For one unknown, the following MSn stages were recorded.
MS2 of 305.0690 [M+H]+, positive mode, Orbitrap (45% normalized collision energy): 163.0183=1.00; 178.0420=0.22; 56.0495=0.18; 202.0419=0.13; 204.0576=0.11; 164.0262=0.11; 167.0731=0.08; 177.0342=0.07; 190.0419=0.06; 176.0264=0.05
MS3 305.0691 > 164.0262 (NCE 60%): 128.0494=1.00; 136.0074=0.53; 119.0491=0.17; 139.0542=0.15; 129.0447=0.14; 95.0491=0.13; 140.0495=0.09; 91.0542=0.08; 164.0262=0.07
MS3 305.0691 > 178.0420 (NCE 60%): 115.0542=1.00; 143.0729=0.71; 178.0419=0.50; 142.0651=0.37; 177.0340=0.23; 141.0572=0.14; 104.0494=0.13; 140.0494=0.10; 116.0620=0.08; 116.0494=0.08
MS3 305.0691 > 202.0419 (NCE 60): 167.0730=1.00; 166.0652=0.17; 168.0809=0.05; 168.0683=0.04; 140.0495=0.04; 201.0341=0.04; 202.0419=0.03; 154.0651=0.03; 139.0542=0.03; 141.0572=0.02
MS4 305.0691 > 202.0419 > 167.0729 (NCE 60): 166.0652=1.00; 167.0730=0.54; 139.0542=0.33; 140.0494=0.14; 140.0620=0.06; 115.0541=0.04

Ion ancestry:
C15H14ClN2O3+ -(C6H7NO3)-> C9H7ClN+
Q: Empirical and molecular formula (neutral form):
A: C15H13ClN2O3
Q: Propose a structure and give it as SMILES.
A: O=C(O)CN(C(=O)c1ccnc2cc(Cl)ccc12)C1CC1
